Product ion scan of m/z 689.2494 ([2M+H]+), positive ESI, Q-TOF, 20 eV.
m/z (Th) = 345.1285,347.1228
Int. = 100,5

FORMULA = C15H21FN2O4S
RDBE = 6
